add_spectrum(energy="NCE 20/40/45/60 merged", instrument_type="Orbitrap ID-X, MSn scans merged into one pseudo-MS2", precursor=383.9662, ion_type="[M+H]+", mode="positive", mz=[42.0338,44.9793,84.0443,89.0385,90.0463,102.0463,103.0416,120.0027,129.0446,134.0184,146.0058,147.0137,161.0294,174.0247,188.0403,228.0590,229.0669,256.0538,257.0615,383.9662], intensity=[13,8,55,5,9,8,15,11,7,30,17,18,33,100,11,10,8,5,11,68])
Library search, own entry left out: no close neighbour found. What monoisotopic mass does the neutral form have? 382.9589. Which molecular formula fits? C13H10IN3OS. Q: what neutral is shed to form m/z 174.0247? C4H5INO. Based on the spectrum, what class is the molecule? Organoheterocyclic compounds > Azoles > Thiazoles. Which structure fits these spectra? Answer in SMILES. CC1=NN(c2nc(-c3ccc(I)cc3)cs2)C(=O)C1.
